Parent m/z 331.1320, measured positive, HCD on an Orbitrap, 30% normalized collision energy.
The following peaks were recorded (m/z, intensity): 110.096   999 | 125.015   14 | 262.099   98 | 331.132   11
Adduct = [M+H]+
Formula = C17H19ClN4O
Fragments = 262.099 C15H17ClNO+; 110.096 C7H12N+
Smiles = c1cc(CC(=O)N2C3CCC2CC(n2ccnn2)C3)ccc1Cl
Name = 2-(4-chlorophenyl)-1-[3-(1H-1,2,3-triazol-1-yl)-8-azabicyclo[3.2.1]octan-8-yl]ethan-1-one
